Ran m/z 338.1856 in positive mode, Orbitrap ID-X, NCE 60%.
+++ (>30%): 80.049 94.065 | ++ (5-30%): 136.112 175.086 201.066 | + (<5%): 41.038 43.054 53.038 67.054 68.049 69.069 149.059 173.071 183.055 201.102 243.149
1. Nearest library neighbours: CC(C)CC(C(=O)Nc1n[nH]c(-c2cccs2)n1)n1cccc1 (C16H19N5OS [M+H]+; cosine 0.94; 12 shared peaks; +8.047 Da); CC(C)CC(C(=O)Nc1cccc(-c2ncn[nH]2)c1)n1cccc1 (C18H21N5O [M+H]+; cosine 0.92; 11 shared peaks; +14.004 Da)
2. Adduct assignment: [M+H]+
3. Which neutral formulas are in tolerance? C20H23N3O2 (-2.1 ppm), C11H25FN7O2P (-2.4 ppm), C14H29Cl2N5 (-5.0 ppm); 16 CHNOPSFCl formulas within 5 ppm
4. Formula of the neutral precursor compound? C20H23N3O2
5. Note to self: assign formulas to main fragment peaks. 201.066 C11H9N2O2+, 94.065 C6H8N+, 80.049 C5H6N+
6. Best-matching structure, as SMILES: Cc1cc(=O)[nH]c2cc(NC(=O)C(CC(C)C)n3cccc3)ccc12
